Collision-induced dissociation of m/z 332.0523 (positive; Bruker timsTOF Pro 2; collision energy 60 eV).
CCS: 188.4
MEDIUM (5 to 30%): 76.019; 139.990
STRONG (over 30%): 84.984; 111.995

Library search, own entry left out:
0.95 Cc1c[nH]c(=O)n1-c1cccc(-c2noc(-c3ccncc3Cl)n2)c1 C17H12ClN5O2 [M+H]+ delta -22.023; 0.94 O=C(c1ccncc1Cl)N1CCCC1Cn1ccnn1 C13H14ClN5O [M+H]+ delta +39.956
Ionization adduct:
[M+H]+
Formulas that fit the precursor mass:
C12H9ClF3N5O (+0.8 ppm), C8H15F5NO3PS (+6.0 ppm), C9H15F2N3O4S2 (-6.6 ppm), C16H3F2N7 (+9.7 ppm); 93 CHNOPSFCl formulas within 10 ppm
Which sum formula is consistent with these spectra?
C12H9ClF3N5O
Determine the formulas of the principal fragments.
139.990 C6H3ClNO+; 76.019 C5H2N+
Present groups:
amide, pyridine, trifluoromethyl, aryl chloride
Best-matching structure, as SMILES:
O=C(c1ccncc1Cl)N1CCn2c(nnc2C(F)(F)F)C1
Name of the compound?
3-chloro-4-[3-(trifluoromethyl)-5H,6H,7H,8H-[1,2,4]triazolo[4,3-a]pyrazine-7-carbonyl]pyridine
